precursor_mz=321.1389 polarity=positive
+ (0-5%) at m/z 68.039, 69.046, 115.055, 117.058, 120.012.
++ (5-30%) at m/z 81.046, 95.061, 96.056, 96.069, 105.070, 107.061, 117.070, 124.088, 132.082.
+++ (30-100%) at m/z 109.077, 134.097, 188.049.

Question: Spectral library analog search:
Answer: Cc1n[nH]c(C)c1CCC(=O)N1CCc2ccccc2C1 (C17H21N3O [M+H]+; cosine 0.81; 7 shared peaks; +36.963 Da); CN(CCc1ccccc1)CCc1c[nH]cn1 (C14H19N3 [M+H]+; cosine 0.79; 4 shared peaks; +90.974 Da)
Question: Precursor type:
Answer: [M+H]+
Question: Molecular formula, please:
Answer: C15H20N4O2S
Question: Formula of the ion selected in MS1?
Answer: C15H21N4O2S+
Question: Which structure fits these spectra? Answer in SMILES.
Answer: O=S(=O)(NCCCn1cccn1)N1CCc2ccccc2C1
Question: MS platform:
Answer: Bruker timsTOF Pro 2
Question: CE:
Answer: 40 eV
